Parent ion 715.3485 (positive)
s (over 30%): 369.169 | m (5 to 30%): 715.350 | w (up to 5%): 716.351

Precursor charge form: [2M+Na]+. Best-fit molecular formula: C21H22N4O. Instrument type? Bruker timsTOF Pro 2. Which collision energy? stepped 20/40/60 eV. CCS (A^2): 273.9.
